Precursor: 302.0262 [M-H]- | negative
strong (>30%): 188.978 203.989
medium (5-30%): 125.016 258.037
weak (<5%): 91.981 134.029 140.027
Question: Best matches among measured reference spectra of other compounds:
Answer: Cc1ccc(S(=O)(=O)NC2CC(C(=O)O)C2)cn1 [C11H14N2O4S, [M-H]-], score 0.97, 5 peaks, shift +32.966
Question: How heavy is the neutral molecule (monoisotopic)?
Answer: 303.0332
Question: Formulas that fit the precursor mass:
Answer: C10H8ClF2N5O2 (+0.1 ppm), C12H14ClNO4S (+0.9 ppm), C10H10FN3O5S (+3.2 ppm), C7H9ClF3N5O3 (-3.7 ppm), C13H15ClFNS2 (+5.4 ppm); 62 CHNOPSFCl formulas within 10 ppm
Question: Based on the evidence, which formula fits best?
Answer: C12H14ClNO4S
Question: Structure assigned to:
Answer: 1-(5-chloro-2-methylbenzenesulfonyl)pyrrolidine-3-carboxylic acid
Question: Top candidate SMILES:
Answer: Cc1ccc(Cl)cc1S(=O)(=O)N1CCC(C(=O)O)C1
Question: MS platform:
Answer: Bruker timsTOF Pro 2
Question: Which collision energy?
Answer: 40 eV
Question: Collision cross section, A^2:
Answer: 164.4
